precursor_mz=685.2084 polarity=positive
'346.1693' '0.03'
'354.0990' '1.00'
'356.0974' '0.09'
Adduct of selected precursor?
[2M+Na]+
Q: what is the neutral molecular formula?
C14H21NO6S
Sum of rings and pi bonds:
5
Instrument:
Bruker timsTOF Pro 2
Which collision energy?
20 eV
Collision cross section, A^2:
258.5
